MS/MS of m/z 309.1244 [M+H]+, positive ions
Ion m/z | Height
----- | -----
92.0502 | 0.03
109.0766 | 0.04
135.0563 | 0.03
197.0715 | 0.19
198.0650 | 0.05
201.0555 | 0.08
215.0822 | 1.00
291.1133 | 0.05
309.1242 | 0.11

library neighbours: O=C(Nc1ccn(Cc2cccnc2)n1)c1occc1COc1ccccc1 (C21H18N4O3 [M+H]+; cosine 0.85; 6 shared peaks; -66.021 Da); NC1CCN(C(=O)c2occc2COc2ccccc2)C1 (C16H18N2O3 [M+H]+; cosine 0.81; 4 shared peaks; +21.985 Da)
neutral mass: 308.1161
candidate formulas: C18H16N2O3 (+3.3 ppm), C9H21N6O2PS (-4.2 ppm), C13H17ClN6O (+6.1 ppm), C13H25ClN2S2 (+7.6 ppm), C11H13FN8O2 (+8.4 ppm); 44 CHNOPSFCl formulas within 10 ppm
formula: C18H16N2O3
neutral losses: H2O (water) to 291.1133
rdbe: 12
smiles: C(=O)(NCc1ccccn1)c1occc1COc1ccccc1
instrument: Bruker timsTOF Pro 2
collision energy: 20 eV
ccs: 171.3
